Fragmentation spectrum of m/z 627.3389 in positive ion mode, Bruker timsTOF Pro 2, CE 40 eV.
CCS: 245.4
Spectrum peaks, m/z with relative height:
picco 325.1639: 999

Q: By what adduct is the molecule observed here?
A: [2M+Na]+
Q: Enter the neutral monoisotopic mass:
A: 302.1743
Q: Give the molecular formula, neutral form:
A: C16H22N4O2
